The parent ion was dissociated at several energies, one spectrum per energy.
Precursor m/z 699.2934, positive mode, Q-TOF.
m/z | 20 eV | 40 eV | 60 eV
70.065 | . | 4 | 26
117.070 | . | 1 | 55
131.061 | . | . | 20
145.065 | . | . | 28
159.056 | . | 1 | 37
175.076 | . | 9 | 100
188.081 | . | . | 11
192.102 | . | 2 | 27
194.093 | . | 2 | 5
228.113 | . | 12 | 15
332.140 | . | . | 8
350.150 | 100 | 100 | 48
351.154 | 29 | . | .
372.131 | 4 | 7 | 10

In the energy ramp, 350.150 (C20H20N3O3+) starts as the base peak and 175.076 (C11H11O2+) ends as it.
adduct	[2M+H]+
fragments	350.150 C20H20N3O3+; 228.113 C13H14N3O+; 192.102 C11H14NO2+; 188.081 C10H10N3O+; 175.076 C11H11O2+; 159.056 C9H7N2O+; 145.065 C10H9O+; 131.061 C8H7N2+
formula	C20H19N3O3
smiles	O=C(Cc1n[nH]c2ccccc12)N1CCCC1c1ccc2c(c1)OCO2
